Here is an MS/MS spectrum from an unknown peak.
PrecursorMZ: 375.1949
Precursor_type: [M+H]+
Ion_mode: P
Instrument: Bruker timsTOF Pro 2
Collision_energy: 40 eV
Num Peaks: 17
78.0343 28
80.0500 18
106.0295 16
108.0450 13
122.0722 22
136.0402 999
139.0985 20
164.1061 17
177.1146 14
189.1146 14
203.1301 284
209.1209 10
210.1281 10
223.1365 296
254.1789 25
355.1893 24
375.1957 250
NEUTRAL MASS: 374.1867
PRECURSOR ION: C18H24FN6O2+
FRAGMENTS: 223.1365 C11H16FN4+, 136.0402 C7H6NO2+
FORMULA: C18H23FN6O2
RDBE: 10
GROUPS: amide, methoxy, aniline nitrogen, pyridine, pyrrolidine, pyrimidine
SMILES: COc1ncccc1C(=O)NCC1CC(F)CN1c1ccnc(N(C)C)n1
